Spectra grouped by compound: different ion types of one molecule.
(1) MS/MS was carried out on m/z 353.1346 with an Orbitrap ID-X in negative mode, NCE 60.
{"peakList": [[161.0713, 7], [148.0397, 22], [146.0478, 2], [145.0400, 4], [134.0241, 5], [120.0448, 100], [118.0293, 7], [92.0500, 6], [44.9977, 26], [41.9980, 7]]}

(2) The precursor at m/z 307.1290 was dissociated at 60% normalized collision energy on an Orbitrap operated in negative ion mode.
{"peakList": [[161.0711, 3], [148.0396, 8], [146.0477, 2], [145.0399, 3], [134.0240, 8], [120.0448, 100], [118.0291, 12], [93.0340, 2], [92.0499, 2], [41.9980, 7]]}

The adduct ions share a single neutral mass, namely 308.1364 from 353.1346 as [M+HCOO]-; 308.1363 from 307.1290 as [M-H]-.
formula	C15H20N2O5
fragments	from the [M-H]- precursor, 148.0396 C8H6NO2-, 134.0240 C7H4NO2-, 120.0448 C7H6NO-, 118.0291 C7H4NO-, 41.9980 CNO-
smiles	COCCC(C)(O)CNC(=O)Cn1c(=O)oc2ccccc21
